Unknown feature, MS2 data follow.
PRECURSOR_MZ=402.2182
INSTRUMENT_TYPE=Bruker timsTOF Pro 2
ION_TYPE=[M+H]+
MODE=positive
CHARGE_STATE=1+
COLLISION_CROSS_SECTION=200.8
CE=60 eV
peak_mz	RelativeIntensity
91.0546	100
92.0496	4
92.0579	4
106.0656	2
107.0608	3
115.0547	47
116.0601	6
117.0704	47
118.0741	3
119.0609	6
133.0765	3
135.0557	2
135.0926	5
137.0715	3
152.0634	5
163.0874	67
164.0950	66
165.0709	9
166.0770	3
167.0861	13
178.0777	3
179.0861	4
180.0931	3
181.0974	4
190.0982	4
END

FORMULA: C25H27N3O2
GROUPS: amide, aniline nitrogen, benzene ring, pyridine, morpholine
SMILES: CC(CNC(=O)c1cc(N2CCOCC2)ccn1)(c1ccccc1)c1ccccc1
